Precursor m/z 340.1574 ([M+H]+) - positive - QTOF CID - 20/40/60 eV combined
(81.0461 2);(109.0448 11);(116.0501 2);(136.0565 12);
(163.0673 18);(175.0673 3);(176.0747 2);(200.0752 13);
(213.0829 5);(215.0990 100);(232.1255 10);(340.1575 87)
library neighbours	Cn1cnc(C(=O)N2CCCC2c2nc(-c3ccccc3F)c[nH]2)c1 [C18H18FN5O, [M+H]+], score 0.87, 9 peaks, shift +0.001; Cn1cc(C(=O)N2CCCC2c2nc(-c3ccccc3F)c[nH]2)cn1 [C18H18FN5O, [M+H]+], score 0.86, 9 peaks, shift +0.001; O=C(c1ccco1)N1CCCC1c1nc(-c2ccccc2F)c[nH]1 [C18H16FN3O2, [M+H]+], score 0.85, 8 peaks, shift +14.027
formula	C18H18FN5O
precursor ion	C18H19FN5O+
fragments	232.1255 C13H15FN3+; 215.0990 C13H12FN2+; 200.0752 C12H9FN2+; 163.0673 C9H8FN2+; 109.0448 C7H6F+
smiles	O=C(Cc1ccn[nH]1)N1CCCC1c1nc(-c2ccccc2F)c[nH]1
